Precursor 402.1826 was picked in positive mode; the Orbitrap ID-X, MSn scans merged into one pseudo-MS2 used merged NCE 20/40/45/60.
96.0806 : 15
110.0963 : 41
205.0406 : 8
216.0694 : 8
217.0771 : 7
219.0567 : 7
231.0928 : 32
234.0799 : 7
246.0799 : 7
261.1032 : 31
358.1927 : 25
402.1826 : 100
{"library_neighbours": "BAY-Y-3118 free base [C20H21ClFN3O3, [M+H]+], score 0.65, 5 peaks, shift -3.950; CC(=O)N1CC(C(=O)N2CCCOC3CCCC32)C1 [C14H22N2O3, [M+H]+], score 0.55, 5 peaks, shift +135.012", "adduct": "[M+H]+", "formula": "C21H24FN3O4", "fragments": "261.1032 C14H14FN2O2+; 231.0928 C13H12FN2O+; 110.0963 C7H12N+", "smiles": "COc1c(N2CC3CCCNC3C2)c(F)cc2c(=O)c(C(=O)O)cn(C3CC3)c12", "name": "Moxifloxacin"}
